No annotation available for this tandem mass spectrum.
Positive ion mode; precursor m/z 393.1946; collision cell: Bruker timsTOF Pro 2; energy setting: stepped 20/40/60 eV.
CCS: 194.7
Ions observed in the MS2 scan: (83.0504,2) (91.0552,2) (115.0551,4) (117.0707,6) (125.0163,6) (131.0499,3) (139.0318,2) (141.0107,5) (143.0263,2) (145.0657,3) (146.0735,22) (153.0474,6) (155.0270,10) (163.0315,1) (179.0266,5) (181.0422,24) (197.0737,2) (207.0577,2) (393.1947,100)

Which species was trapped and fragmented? [M+H]+. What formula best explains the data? C21H29ClN2O3. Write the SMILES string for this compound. O=C(NC1CCN(Cc2cc(Cl)ccc2OCC2CCCO2)CC1)C1CC1.
